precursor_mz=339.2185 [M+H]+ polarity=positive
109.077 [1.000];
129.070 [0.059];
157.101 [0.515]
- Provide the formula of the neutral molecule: C20H26N4O
- Write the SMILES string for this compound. CC(c1cnn(C)c1)N(C)C(=O)NC1CC2CCCc3cccc1c32
- Which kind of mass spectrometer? Bruker timsTOF Pro 2
- CE: 40 eV
- Collision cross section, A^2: 268.7
